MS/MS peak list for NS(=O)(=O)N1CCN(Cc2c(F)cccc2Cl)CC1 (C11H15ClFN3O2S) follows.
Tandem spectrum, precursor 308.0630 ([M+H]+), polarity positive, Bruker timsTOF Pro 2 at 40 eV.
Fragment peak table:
(85.0763 15)
(143.0063 100)
(186.0484 4)
(229.0906 29)
